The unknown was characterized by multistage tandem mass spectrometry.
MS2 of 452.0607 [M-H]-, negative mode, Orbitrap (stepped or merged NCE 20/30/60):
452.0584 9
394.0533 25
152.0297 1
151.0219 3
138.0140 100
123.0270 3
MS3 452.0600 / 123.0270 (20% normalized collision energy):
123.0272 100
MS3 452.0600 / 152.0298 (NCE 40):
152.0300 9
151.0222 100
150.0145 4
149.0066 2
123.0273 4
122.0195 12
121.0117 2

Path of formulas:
C21H17F3NO3S2-, minus C14H10F3NO3S gives C7H7S-
C21H17F3NO3S2-, minus C13H9F3NO2S gives C8H8OS-
{"formula": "C21H18F3NO3S2", "smiles": "Cc1cc(SCc2sc(-c3ccc(C(F)(F)F)cc3)nc2C)ccc1OCC(=O)O"}
